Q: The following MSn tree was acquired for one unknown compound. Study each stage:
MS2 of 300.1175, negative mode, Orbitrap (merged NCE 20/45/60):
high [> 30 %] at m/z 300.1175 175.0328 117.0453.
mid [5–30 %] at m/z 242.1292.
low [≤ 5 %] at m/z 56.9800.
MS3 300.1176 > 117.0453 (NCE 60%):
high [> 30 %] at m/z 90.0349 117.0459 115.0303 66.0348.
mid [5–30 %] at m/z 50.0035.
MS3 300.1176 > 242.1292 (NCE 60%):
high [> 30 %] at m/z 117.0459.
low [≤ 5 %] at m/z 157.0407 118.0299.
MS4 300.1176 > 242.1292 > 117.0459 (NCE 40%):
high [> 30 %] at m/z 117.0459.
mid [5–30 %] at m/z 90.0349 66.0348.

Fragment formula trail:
C16H18N3OS- -(C2H2S)-> C14H16N3O-
Question: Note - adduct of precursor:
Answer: [M-H]-
Question: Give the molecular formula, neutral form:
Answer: C16H19N3OS
Question: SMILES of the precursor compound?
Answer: O=C(CCC1CCNC1)Nc1ccc(-c2nccs2)cc1
